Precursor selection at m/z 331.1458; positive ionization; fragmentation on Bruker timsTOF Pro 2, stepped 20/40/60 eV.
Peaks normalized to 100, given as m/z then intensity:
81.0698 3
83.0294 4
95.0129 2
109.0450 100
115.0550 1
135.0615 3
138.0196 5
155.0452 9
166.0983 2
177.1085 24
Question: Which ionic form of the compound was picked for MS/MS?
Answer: [M+H]+
Question: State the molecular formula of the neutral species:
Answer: C18H19FN2O3
Question: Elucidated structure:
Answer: NC(=O)c1ccc(C(=O)NC(c2ccc(F)cc2)C2CCCC2)o1
Question: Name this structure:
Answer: N2-[cyclopentyl(4-fluorophenyl)methyl]furan-2,5-dicarboxamide
